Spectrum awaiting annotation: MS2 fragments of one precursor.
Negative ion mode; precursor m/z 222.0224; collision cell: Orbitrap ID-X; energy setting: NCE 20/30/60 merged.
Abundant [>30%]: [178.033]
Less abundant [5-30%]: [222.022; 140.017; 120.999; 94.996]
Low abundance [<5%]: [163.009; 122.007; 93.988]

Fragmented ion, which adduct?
[M-H]-
Determine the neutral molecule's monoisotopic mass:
223.0303
What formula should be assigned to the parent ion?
C10H8NO3S-
For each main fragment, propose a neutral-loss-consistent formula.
178.033 C9H8NOS-; 163.009 C8H5NOS-; 140.017 C6H6NOS-; 120.999 C6H3NS-
m/z 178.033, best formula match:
C9H8NOS-
Losses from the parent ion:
CO2 (carbon dioxide) to 178.033
Based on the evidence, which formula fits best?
C10H9NO3S
Unsaturation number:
7
Which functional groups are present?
carboxylic acid, lactam, thioether, benzene ring
Molecule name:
2-methyl-3-oxo-3,4-dihydro-2H-1,4-benzothiazine-6-carboxylic acid
Structure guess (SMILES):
CC1Sc2ccc(C(=O)O)cc2NC1=O
